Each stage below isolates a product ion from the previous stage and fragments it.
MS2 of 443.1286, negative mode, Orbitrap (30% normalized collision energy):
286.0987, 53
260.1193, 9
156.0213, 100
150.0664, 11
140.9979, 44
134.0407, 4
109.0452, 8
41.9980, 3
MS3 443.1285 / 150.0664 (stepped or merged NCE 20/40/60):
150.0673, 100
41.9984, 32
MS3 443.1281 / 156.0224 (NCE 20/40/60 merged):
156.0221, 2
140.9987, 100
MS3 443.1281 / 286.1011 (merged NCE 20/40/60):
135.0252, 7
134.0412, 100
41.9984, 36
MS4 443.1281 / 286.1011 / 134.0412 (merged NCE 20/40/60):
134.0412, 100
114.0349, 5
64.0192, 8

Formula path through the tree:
C22H21ClFN4O3-, minus C15H13ClFNO2 gives C7H8N3O-
C22H21ClFN4O3-, minus C15H14FN3O2 gives C7H7ClNO-
1. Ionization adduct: [M-H]-
2. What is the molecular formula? C22H22ClFN4O3
3. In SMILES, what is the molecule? c1(OC)ccc(Cl)cc1NC(=O)N1CCCC(c2nnc(Cc3ccc(F)cc3)o2)C1
